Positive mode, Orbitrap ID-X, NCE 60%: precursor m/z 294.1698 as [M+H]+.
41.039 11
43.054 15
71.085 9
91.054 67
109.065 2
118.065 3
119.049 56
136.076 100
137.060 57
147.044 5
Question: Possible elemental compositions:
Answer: C14H25F2NOS (+0.1 ppm), C16H23NO4 (-0.6 ppm), C11H24ClN5O2 (+2.3 ppm), C10H24N5O3P (+2.9 ppm); 9 CHNOPSFCl formulas within 5 ppm
Question: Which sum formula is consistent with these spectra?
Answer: C16H23NO4
Question: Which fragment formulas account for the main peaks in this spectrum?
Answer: 137.060 C8H9O2+, 136.076 C8H10NO+, 119.049 C8H7O+, 91.054 C7H7+, 43.054 C3H7+
Question: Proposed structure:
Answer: CCCCCC(=O)NC(Cc1ccc(O)cc1)C(=O)OC
Question: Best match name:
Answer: Defensamide
